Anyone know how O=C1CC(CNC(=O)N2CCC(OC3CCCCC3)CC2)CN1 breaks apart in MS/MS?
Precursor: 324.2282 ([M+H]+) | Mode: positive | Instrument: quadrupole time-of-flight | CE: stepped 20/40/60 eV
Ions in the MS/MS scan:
> 30 % | 84.082 [C5H10N+] / 110.061 [C6H8NO+] / 128.071 [C6H10NO2+] / 224.140 [C11H18N3O2+] / 242.151 [C11H20N3O3+]
5–30 % | 102.092 [C5H12NO+] / 141.067 [C6H9N2O2+] / 324.229 [C17H30N3O3+]
Ion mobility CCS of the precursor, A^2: 174.7
